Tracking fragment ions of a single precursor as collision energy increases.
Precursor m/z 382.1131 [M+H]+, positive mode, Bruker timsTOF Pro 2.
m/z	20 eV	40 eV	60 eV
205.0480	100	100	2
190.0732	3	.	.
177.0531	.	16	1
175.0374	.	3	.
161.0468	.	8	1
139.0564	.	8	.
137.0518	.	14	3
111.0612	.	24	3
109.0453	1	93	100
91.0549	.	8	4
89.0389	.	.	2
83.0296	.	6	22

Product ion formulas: 205.0480 C9H8F3O2+, 177.0531 C8H8F3O+. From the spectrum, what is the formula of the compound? C16H14F3N5O3. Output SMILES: COc1cccc(OC(F)(F)F)c1CNC(=O)c1ccnc2c1nnn2C. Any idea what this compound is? N-{[2-methoxy-6-(trifluoromethoxy)phenyl]methyl}-3-methyl-3H-[1,2,3]triazolo[4,5-b]pyridine-7-carboxamide.
